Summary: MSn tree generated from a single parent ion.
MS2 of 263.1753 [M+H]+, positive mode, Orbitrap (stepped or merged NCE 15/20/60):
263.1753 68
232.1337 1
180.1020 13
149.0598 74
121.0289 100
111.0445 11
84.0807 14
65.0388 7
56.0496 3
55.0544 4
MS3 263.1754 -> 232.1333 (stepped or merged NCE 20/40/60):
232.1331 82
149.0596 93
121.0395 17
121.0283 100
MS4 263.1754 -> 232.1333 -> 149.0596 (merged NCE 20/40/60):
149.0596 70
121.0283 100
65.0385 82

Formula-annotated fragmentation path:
C15H23N2O2+ -(CH5N)-> C14H18NO2+ -(C5H9N)-> C9H9O2+
Q: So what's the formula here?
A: C15H22N2O2
Q: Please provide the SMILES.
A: CCOc1ccc(C(=O)N(C)C2CCNCC2)cc1
